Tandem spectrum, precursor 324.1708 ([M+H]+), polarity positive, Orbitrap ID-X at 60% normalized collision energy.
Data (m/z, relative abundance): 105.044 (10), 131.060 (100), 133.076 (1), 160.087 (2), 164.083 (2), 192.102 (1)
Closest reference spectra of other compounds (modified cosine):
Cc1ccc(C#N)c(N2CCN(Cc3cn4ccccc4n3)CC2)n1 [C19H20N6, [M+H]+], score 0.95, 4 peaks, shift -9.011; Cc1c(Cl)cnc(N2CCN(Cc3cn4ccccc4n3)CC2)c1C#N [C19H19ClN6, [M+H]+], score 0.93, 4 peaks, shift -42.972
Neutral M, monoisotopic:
323.1634
Formula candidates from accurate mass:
C10H23FN7O2P (+0.1 ppm), C19H21N3O2 (+0.5 ppm), C9H19F2N9O2 (+1.7 ppm), C13H27Cl2N5 (-2.6 ppm), C14H22ClN7 (+3.1 ppm); 14 CHNOPSFCl formulas within 5 ppm
Determine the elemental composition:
C19H21N3O2
Which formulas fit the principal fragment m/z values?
131.060 C8H7N2+
Determine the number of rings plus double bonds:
11
Structure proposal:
COc1cc2c(cc1OC)CN(Cc1cn3ccccc3n1)CC2
